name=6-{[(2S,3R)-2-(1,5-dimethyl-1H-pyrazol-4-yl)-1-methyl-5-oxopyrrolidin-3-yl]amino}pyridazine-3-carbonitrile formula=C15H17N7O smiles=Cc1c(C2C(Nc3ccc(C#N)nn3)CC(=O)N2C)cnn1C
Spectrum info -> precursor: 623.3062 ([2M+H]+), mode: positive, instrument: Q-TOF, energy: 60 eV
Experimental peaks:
	96.045 : 55.9
	97.076 : 21.3
	109.077 : 3.5
	133.077 : 4.7
	157.050 : 12.5
	159.068 : 2.6
	164.120 : 6.2
	185.043 : 4.7
	188.096 : 3.3
	192.114 : 57.0
	198.076 : 4.2
	216.090 : 79.4
	226.108 : 2.9
	253.121 : 100.0
	263.103 : 3.0
	281.114 : 49.2
Collision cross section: 243.7
